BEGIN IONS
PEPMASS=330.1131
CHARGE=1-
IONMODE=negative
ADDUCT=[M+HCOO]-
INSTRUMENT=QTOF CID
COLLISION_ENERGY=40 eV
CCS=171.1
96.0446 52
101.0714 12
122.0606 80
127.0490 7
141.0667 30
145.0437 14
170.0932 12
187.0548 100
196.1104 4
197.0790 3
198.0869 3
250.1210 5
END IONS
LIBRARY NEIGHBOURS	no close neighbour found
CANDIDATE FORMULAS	C12H19N3O3S (+0.6 ppm), C13H12FN7 (+3.8 ppm), C9H18ClF2N5O (-6.7 ppm), C12H22ClF2NS (+6.8 ppm), C10H18F3N3OS (+9.2 ppm); 31 CHNOPSFCl formulas within 10 ppm
FORMULA	C12H19N3O3S
SMILES	C1CC(=O)N2C(C(=O)NCCNC(C)=O)CSC12C
